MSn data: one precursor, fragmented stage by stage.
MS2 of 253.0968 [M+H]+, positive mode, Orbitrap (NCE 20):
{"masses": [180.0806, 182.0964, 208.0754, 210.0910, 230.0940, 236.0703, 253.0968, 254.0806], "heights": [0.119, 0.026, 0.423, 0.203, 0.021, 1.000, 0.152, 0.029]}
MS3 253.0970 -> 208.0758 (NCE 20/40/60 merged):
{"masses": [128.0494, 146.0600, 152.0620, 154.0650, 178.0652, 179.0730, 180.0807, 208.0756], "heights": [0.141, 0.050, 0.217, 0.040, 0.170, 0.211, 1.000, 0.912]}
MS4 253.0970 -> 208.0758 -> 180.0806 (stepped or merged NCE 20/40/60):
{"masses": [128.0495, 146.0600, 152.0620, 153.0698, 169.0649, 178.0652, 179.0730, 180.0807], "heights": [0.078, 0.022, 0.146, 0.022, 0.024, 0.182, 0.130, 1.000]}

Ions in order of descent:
C15H13N2O2+ -(CH3NO)-> C14H10NO+ -(CO)-> C13H10N+
FORMULA: C15H12N2O2
NAME: Oxcarbazepine
SMILES: NC(=O)N1c2ccccc2CC(=O)c2ccccc21
